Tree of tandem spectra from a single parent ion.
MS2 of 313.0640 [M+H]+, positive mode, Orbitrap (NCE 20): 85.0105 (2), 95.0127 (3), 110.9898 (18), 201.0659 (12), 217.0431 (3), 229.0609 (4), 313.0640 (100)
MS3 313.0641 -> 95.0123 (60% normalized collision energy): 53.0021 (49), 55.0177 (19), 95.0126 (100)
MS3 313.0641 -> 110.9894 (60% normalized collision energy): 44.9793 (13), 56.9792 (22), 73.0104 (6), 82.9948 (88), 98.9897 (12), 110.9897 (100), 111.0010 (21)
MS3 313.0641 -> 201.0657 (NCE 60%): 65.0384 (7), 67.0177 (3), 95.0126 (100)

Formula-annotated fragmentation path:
C16H13N2O3S+ -(C11H10N2OS)-> C5H3O2+
C16H13N2O3S+ -(C11H10N2O2)-> C5H3OS+
C16H13N2O3S+ -(C5H4OS)-> C11H9N2O2+
{"formula": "C16H12N2O3S", "smiles": "O=C(Nc1ccc(NC(=O)c2cccs2)cc1)c1ccco1"}
